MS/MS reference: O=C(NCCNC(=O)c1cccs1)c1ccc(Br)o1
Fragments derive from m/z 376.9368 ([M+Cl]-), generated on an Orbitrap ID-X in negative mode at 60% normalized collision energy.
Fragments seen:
41.9980/999 [CNO-]; 78.9186/706 [Br-]; 150.9146/846
